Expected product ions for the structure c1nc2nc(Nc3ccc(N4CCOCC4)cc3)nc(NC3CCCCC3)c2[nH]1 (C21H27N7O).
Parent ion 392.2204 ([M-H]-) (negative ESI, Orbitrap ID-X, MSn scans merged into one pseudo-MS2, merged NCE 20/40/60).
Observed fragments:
ms2 <- data.frame(mz = c(106.0283, 156.0567, 157.0644, 202.0982, 262.0838, 308.1255, 310.1411, 392.2188),
  intensity = c(207, 109, 116, 396, 143, 230, 158, 1000))
